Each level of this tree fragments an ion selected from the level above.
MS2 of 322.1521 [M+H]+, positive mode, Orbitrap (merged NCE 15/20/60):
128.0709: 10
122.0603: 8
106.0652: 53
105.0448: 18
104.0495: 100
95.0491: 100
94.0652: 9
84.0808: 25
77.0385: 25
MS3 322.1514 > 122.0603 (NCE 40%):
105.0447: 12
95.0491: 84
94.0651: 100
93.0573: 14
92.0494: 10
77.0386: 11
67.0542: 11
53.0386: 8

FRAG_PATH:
C14H20N5O4+ -(C7H12N4O3)-> C7H8NO+
Q: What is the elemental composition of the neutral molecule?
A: C14H19N5O4
Q: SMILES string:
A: [N-]=[N+]=Nc1ccccc1COC(=O)NCCCCC(N)C(=O)O
